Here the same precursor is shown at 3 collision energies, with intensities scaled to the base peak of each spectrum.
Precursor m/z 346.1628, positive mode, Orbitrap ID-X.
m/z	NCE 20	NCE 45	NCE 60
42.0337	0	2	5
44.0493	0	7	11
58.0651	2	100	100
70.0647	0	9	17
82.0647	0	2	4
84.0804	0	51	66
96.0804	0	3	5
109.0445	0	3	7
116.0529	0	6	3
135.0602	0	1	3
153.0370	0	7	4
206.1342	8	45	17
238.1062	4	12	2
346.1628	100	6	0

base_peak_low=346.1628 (C20H25FNOS+); base_peak_high=58.0651 (C3H8N+)
adduct	[M+H]+
fragments	238.1062 C13H17FNS+; 206.1342 C13H17FN+; 84.0804 C5H10N+; 70.0647 C4H8N+; 58.0651 C3H8N+; 44.0493 C2H6N+
formula	C20H24FNOS
smiles	c1(SCC2CN(C)CCC2c2ccc(F)cc2)ccc(OC)cc1
name	4-({[4-(4-fluorophenyl)-1-methyl-3-piperidinyl]methyl}sulfanyl)phenyl methyl ether
